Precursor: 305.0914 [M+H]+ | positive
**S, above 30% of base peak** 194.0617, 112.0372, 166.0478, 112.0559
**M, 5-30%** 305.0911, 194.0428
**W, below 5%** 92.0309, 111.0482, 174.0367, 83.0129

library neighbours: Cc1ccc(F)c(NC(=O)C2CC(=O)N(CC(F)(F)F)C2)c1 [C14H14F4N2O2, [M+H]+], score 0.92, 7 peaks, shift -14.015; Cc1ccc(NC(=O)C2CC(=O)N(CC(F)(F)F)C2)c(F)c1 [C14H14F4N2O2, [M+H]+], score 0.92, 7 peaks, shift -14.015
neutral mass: 304.0835
formula: C13H12F4N2O2
smiles: O=C(Nc1ccccc1F)C1CC(=O)N(CC(F)(F)F)C1
instrument: Bruker timsTOF Pro 2
collision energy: 20 eV
ccs: 165.4
